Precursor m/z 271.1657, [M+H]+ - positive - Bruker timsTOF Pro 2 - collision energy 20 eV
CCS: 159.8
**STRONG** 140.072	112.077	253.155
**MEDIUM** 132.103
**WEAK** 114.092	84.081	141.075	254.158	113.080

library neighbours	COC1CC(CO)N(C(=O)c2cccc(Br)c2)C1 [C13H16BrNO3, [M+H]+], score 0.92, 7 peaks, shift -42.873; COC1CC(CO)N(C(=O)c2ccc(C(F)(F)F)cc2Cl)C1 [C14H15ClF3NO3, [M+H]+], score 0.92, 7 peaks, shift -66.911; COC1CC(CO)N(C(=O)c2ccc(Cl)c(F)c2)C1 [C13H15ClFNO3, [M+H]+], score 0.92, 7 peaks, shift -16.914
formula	C13H22N2O4
fragments	253.155 C13H21N2O3+, 140.072 C7H10NO2+, 112.077 C6H10NO+
groups	amide; lactam; alcohol; methoxy; pyrrolidine
smiles	COC1CC(CO)N(C(=O)CN2CCCCC2=O)C1
name	1-{2-[(2S,4S)-2-(hydroxymethyl)-4-methoxypyrrolidin-1-yl]-2-oxoethyl}piperidin-2-one
